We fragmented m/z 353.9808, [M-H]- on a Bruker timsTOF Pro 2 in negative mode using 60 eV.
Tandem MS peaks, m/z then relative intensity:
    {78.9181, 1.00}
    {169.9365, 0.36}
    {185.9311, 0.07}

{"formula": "C14H14BrNO3S", "fragments": "169.9365 C6H3BrO-; 78.9181 Br-", "diagnostic_ions": "78.9181 = bromide", "smiles": "COc1cc(S(=O)(=O)Nc2ccccc2C)ccc1Br", "name": "4-bromo-3-methoxy-N-(2-methylphenyl)benzene-1-sulfonamide"}
